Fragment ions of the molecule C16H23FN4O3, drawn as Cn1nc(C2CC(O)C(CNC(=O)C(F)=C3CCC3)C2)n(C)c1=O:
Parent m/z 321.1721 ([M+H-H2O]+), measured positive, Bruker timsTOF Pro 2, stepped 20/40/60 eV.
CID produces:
**s [above 30% of base peak]** 192.113 [C10H14N3O+] / 321.171 [C16H22FN4O2+]
**m [5-30%]** 135.093 / 79.054 [C6H7+] / 126.067
**w [below 5%]** 77.037 [C6H5+] / 114.067 [C4H8N3O+] / 136.076 [C8H10NO+] / 65.038 [C5H5+] / 67.054 [C5H7+] / 164.081 [C8H10N3O+] / 180.115 / 180.112 [C9H14N3O+] / 130.066 [C9H8N+] / 176.079 [C9H10N3O+] / 140.082
CCS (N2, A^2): 173.8
